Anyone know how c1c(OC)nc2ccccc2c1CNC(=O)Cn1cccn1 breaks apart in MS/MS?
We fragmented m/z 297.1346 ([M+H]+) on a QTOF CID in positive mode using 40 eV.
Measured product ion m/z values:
187.0876 1000 <C11H11N2O+>
186.0921 929
142.0659 452 <C10H8N+>
154.0658 414 <C11H8N+>
144.0794 407 <C10H10N+>
197.0712 372 <C12H9N2O+>
198.0790 358 <C12H10N2O+>
CCS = 165.2
